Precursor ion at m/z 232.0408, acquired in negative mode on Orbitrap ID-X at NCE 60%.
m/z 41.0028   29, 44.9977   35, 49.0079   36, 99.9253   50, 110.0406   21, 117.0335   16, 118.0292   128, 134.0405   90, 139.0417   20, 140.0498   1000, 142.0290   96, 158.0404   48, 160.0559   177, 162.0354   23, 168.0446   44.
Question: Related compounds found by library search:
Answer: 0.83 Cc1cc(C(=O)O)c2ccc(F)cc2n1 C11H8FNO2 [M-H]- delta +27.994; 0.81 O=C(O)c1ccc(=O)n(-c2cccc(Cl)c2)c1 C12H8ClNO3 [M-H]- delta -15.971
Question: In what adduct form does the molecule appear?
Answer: [M-H]-
Question: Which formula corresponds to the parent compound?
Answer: C12H8FNO3
Question: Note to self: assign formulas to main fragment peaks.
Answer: 168.0446 C11H6NO-; 160.0559 C10H7FN-; 158.0404 C10H5FN-; 140.0498 C10H6N-; 44.9977 CHO2-
Question: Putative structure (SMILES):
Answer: O=C(O)c1ccc(=O)n(-c2ccccc2F)c1
